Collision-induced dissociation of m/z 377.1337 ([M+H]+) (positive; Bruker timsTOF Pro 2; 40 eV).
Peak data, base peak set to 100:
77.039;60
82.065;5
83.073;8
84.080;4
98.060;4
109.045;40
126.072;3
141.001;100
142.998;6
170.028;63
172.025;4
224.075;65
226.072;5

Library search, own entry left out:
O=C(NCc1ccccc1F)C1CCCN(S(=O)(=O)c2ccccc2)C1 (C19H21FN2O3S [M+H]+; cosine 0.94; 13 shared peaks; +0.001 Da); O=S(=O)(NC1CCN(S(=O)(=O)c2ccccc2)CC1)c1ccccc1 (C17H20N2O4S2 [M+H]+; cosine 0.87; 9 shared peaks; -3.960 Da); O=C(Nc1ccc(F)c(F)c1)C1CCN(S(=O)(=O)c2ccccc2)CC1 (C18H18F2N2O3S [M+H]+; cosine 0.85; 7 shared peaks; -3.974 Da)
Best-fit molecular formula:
C19H21FN2O3S
Top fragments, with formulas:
109.045 C7H6F+; 83.073 C5H9N+; 77.039 C6H5+
Notable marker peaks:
109.045 = fluorobenzyl, 84.080 = tetrahydropyridinium (piperidine type), 77.039 = phenyl
Tentative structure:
O=C(NCc1cccc(F)c1)C1CCCN(S(=O)(=O)c2ccccc2)C1
